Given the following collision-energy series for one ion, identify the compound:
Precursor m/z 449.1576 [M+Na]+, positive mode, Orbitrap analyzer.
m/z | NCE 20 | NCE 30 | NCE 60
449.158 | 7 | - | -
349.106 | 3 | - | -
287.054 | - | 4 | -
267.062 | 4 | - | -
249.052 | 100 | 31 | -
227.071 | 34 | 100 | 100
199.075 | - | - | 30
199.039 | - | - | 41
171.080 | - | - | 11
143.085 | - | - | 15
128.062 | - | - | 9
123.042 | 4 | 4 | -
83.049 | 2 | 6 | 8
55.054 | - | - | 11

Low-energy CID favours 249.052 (C14H10NaO3+), whereas high-energy CID favours 227.071 (C14H11O3+).
FORMULA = C24H26O7
CLASS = Furanocoumarins
SMILES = CC=C(C)C(=O)OC1c2c(ccc3ccc(=O)oc23)OC1C(C)(C)OC(=O)C=C(C)C
NAME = 3'-Angeloyloxy-4'-senecioyloxy-2',3'-dihydrooroselol
